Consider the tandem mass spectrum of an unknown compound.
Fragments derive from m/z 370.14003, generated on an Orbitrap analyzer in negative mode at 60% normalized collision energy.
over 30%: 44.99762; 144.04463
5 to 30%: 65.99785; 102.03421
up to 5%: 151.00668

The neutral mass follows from [M+HCOO]- as 370.14003 - 44.9982 = 325.1418 Da.
Even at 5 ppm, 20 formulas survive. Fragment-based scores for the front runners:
C13H20ClN7O +0.1 ppm, 100%
C16H21F2N3S -1.8 ppm, 100%
C11H16FN9O2 +2.2 ppm, 100%
C18H19N3O3 -2.5 ppm, 99%
Fragment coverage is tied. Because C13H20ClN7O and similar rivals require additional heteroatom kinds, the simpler C18H19N3O3 is chosen (-2.5 ppm; RDBE 11).
The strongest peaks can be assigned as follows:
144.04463 C9H6NO-, loss of C10H14N2O4
102.03421 C7H4N-, loss of C12H16N2O5
65.99785 C3NO-, loss of C16H20N2O4
Structural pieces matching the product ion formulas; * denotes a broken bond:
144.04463 *c1cc(-c2ccccc2)on1
65.99785 *c1cc(*)on1
Match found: C18H19N3O3 / Cn1cccc1C(O)CCNC(=O)c1cc(-c2ccccc2)on1
